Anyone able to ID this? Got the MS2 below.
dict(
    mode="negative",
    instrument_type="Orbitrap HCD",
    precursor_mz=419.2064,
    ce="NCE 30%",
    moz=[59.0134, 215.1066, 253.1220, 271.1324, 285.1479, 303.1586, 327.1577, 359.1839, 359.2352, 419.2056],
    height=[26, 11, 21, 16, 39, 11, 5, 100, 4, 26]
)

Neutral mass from [M-H]-: 419.2064 + 1.0073 = 420.2137 Da.
53 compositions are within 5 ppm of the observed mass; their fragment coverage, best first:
C13H30F2N6O7 -1.7 ppm, 98%
C12H34ClN8O4P +1.8 ppm, 98%
C23H32O7 -2.7 ppm, 98%
C11H30ClFN10O4 +3.0 ppm, 98%
Equal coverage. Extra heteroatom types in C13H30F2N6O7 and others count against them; C23H32O7 stands (-2.7 ppm, RDBE 8).
Annotated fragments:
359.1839 C21H27O5-, loss of acetic acid (C2H4O2)
303.1586 C18H23O4-, loss of C5H8O3
285.1479 C18H21O3-, loss of C5H10O4
271.1324 C17H19O3-, loss of C6H12O4
253.1220 C17H17O2-, loss of C6H14O5
215.1066 C14H15O2-, loss of C9H16O5
59.0134 C2H3O2-, loss of C21H28O5; acetate or sugar cross-ring ion
Best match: Methyl 6-(acetyloxy)-1,7,11-trihydroxyabieta-8(14),9(11),12-trien-18-oate (C23H32O7), SMILES OC1CCC(C)(C(=O)OC)C2C(OC(C)=O)C(O)c3cc(C(C)C)cc(O)c3C12C
State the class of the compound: Prenol lipids / Diterpenoids
